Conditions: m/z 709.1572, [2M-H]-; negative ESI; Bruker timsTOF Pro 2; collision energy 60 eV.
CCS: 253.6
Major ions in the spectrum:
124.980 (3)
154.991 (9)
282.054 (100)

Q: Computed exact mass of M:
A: 355.0823
Q: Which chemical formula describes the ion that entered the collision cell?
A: C32H35Cl2N2O12-
Q: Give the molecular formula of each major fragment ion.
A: 282.054 C13H13ClNO4-; 154.991 C7H4ClO2-; 124.980 C6H2ClO-
Q: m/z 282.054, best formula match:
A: C13H13ClNO4-
Q: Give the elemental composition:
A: C16H18ClNO6
Q: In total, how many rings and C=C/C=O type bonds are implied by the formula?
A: 8
Q: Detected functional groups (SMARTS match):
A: carboxylic acid; amide; benzene ring; aryl chloride
Q: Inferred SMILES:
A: O=C(O)CCN(C(=O)c1cc(Cl)c2c(c1)OCO2)C1CCOCC1
